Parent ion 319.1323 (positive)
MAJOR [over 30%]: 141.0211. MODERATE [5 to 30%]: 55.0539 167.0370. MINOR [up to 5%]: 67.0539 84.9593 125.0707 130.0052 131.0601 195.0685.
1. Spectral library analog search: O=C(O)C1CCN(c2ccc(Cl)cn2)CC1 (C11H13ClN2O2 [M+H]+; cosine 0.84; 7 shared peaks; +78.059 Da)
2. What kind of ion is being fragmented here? [M+H]+
3. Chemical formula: C16H19ClN4O
4. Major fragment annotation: 167.0370 C8H8ClN2+; 141.0211 C6H6ClN2+; 55.0539 C4H7+
5. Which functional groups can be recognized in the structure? pyridine; piperidine; pyrimidine; aryl chloride
6. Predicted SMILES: CCc1cnc(OC2CCN(c3ncccc3Cl)CC2)nc1
7. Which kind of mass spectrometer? Orbitrap ID-X
8. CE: NCE 60
